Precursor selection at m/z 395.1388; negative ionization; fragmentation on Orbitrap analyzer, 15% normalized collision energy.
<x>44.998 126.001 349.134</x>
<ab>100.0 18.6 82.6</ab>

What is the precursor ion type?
[M+HCOO]-
Enter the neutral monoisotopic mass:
350.1413
Provide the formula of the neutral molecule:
C16H22N4O3S
Formula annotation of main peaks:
349.134 C16H21N4O3S-, 126.001 C5H4NOS-
Annotated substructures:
amide; lactam; tertiary amine; piperidine; thiophene
SMILES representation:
CN1CCC(N2CCC(NC(=O)c3ccc(C(N)=O)s3)CC2)C1=O
